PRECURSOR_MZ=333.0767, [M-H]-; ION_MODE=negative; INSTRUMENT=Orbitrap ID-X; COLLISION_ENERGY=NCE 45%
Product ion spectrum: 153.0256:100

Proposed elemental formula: C16H10F4N4. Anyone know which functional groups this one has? aniline nitrogen; benzene ring; pyrimidine; aryl fluoride. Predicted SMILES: Fc1cc(F)cc(Nc2ccnc(Nc3cc(F)cc(F)c3)n2)c1.
